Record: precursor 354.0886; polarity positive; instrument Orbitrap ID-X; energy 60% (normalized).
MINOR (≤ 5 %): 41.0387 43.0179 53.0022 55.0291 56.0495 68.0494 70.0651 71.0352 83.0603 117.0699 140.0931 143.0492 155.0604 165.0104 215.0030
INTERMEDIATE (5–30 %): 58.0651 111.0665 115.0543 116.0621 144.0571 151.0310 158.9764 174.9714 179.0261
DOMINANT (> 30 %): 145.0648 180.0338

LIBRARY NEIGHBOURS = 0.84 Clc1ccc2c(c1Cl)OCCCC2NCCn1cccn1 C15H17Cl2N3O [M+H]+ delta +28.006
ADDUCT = [M+H]+
CANDIDATE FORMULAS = C15H17Cl2N5O (+0.9 ppm), C13H22Cl2N3O2P (-3.8 ppm), C21H11F4N (-4.1 ppm), C14H21Cl2NO5 (+4.7 ppm), C17H17ClFNO4 (-4.8 ppm); 53 CHNOPSFCl formulas within 5 ppm
FORMULA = C15H17Cl2N5O
FRAGMENTS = 174.9714 C7H5Cl2O+, 158.9764 C7H5Cl2+, 151.0310 C9H8Cl+, 145.0648 C10H9O+, 111.0665 C4H7N4+
NAME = 8,9-dichloro-N-[(1-cyclopropyl-1H-1,2,3,4-tetrazol-5-yl)methyl]-2,3,4,5-tetrahydro-1-benzoxepin-5-amine
SMILES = Clc1ccc2c(c1Cl)OCCCC2NCc1nnnn1C1CC1
